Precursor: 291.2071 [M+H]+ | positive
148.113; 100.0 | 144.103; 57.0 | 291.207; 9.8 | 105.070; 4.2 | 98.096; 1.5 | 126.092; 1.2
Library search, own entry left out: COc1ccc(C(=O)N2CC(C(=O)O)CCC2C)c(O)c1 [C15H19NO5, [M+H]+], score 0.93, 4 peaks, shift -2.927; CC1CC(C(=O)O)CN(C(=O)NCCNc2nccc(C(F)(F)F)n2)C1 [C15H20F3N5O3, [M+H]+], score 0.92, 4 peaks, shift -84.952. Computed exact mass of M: 290.1994. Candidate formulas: C10H26N8S (-1.0 ppm), C17H26N2O2 (+1.4 ppm), C14H27FN2O3 (-2.6 ppm), C15H31O3P (-4.3 ppm); 8 CHNOPSFCl formulas within 10 ppm. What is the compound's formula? C17H26N2O2. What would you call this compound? N-(2-hydroxyethyl)-3-methyl-N-(2-phenylethyl)piperidine-3-carboxamide. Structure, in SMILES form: C1CCNCC1(C)C(=O)N(CCO)CCc1ccccc1. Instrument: Bruker timsTOF Pro 2. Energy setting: 20 eV. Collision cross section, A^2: 162.2.
